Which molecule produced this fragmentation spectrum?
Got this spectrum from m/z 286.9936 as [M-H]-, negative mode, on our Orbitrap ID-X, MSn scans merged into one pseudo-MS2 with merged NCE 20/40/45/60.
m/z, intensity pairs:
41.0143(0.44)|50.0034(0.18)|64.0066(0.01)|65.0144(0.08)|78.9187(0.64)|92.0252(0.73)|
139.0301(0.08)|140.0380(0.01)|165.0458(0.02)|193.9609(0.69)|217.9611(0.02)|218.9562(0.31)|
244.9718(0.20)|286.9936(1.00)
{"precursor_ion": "C12H8BrN4-", "formula": "C12H9BrN4", "class": "Indoles and derivatives", "groups": "benzene ring; indole; pyrimidine; aryl bromide", "smiles": "Nc1nccc(-c2c[nH]c3ccc(Br)cc23)n1", "name": "4-(5-bromo-1H-indol-3-yl)pyrimidin-2-amine", "main_genus": "Aplidium"}
